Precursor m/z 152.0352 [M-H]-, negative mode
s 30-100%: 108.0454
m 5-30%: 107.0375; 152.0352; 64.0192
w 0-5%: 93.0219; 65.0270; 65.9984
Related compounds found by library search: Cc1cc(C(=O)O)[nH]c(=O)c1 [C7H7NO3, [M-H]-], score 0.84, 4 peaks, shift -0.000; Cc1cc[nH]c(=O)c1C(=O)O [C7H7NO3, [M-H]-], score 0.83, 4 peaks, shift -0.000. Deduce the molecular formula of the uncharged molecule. C7H7NO3. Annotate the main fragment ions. 108.0454 C6H6NO-; 107.0375 C6H5NO-; 93.0219 C5H3NO-; 65.0270 C4H3N-; 64.0192 C4H2N-. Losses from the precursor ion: CO2 (carbon dioxide) to 108.0454. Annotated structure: O=C(O)c1c[nH]cc(C)c1=O. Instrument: Orbitrap ID-X, MSn scans merged into one pseudo-MS2. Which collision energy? merged NCE 20/30/40/60.
